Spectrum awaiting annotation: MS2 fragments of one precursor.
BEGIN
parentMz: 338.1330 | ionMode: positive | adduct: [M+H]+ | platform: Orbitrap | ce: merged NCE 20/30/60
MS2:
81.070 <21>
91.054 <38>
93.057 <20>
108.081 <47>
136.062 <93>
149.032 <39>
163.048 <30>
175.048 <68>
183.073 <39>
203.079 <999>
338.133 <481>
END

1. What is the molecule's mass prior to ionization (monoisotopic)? 337.1263
2. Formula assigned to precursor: C14H15F3N7+
3. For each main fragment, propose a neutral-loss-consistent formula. 203.079 C9H10F3N2+, 183.073 C9H9F2N2+, 175.048 C7H6F3N2+, 163.048 C6H6F3N2+, 149.032 C5H4F3N2+, 136.062 C5H6N5+
4. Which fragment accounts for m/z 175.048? C7H6F3N2+
5. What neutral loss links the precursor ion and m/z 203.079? C5H5N5
6. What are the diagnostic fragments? 136.062 = protonated adenine
7. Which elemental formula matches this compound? C14H14F3N7
8. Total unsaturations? 10
9. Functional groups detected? aniline nitrogen; imidazole; pyrimidine; trifluoromethyl
10. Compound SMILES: FC(F)(F)c1nc(CNc2ncnc3nc[nH]c23)c2n1CCCC2
